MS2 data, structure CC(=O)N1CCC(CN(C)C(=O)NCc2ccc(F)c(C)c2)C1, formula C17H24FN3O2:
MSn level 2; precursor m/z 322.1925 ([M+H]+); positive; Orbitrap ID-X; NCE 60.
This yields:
157.134 3
141.102 10
126.091 3
123.060 100
115.123 15
103.054 8
95.049 3
84.081 52
82.065 50
56.049 7
55.054 3
44.049 27
